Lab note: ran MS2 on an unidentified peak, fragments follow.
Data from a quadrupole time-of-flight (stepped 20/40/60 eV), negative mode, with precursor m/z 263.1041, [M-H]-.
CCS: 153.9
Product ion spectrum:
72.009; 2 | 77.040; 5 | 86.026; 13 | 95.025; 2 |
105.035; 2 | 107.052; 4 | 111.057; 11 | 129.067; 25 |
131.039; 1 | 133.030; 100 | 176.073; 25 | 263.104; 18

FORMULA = C13H16N2O4
SMILES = NC(=O)C1CN(C(=O)Cc2ccccc2O)CCO1
